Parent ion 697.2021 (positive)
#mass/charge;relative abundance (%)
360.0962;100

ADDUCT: [2M+Na]+
FORMULA: C18H15N3O4
PRECURSOR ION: C36H30N6NaO8+
FRAGMENTS: 360.0962 C18H15N3NaO4+
INSTRUMENT: Bruker timsTOF Pro 2
COLLISION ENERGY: stepped 20/40/60 eV
CCS: 243.9
